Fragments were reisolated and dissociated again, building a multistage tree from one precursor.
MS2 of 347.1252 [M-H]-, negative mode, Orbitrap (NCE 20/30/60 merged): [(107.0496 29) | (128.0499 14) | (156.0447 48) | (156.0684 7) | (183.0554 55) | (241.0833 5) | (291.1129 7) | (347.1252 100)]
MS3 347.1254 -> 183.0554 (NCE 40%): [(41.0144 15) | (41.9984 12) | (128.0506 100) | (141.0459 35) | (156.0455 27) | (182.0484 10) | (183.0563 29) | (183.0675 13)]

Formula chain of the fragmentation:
C18H15N6O2- -(C7H8N4O)-> C11H7N2O-
State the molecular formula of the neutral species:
C18H16N6O2
Structure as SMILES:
CC1=C(C(=O)OCc2ccccc2)C(c2ccccn2)n2nnnc2N1
